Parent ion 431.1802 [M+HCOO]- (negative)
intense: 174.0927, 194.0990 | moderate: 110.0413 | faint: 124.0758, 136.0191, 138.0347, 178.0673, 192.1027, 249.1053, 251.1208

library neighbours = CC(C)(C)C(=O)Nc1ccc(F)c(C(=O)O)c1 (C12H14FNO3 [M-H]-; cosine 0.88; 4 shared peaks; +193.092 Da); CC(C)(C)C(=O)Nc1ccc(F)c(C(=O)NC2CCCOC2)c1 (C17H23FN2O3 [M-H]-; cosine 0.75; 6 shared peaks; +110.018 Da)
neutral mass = 386.1817
formula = C19H25F3N2O3
rdbe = 7
smiles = CC(C)(C)C(=O)Nc1ccc(F)c(C(=O)NCC2(O)CCC(F)(F)CC2)c1
instrument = Bruker timsTOF Pro 2
collision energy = 60 eV
ccs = 200.6
